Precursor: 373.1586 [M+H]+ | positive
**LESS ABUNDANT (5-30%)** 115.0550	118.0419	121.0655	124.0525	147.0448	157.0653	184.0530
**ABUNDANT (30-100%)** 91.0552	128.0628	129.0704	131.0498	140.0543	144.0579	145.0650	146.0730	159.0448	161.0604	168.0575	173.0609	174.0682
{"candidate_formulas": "C12H23ClF6N4 (-0.6 ppm), C20H24N2O3S (+1.5 ppm), C10H22F2N8O3S (+2.6 ppm), C11H25ClN6O6 (-2.9 ppm), C16H23F2N4O2P (-3.6 ppm); 95 CHNOPSFCl formulas within 10 ppm", "formula": "C20H24N2O3S", "precursor_ion": "C20H25N2O3S+", "fragments": "174.0682 C11H10O2+, 173.0609 C11H9O2+, 161.0604 C10H9O2+, 129.0704 C10H9+, 128.0628 C10H8+", "smiles": "COc1ccc2c(c1)C1(CCO2)CC1C(=O)NCc1nc(C(C)C)cs1", "instrument": "Bruker timsTOF Pro 2", "collision_energy": "60 eV", "ccs": "195.5"}
